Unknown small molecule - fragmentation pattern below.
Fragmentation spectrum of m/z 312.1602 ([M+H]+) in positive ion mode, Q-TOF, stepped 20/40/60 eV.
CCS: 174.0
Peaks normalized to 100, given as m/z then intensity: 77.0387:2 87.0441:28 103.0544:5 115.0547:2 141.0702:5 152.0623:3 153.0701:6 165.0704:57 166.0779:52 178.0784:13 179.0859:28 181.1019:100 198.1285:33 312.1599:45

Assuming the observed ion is [M+H]+, M is 312.1602 - 1.0073 = 311.1529 Da.
We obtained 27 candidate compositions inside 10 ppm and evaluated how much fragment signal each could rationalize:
C10H23FN5O3P +2.2 ppm, 78%
C19H21NO3 +2.5 ppm, 100%
C17H18FN5 -5.5 ppm, 92%
C13H22N5O2P +5.8 ppm, 65%
Unlike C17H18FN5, C19H21NO3 can explain m/z 87.0441, namely as C4H7O2+.
Formula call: C19H21NO3 | +2.5 ppm | RDBE 10
Consistent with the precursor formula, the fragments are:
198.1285 C14H16N+, loss of C5H6O3
181.1019 C14H13+, loss of C5H9NO3
179.0859 C14H11+, loss of C5H11NO3
178.0784 C14H10+, loss of C5H12NO3
166.0779 C13H10+, loss of C6H12NO3
165.0704 C13H9+, loss of C6H13NO3
153.0701 C12H9+, loss of C7H13NO3
103.0544 C8H7+, loss of C11H15NO3
87.0441 C4H7O2+, loss of C15H15NO
Structure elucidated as O=C(NCCc1cccc(-c2ccccc2)c1)C1COCCO1; its formula is C19H21NO3.
